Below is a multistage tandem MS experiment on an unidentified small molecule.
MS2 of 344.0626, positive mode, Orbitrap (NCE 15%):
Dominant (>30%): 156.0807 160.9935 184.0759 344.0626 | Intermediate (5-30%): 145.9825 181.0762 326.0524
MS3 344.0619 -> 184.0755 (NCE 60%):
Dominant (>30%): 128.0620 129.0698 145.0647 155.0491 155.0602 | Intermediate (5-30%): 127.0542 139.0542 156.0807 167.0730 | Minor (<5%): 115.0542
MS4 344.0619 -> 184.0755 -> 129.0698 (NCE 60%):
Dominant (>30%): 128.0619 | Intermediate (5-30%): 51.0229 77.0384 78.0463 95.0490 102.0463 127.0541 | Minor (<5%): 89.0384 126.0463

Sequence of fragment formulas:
C17H15ClN3OS+ -(C5H5ClN2S)-> C12H10NO+ -(C2HNO)-> C10H9+
{"adduct": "[M+H]+", "formula": "C17H14ClN3OS", "smiles": "O=C(CNc1cccc2ccccc12)NN=Cc1ccc(Cl)s1"}
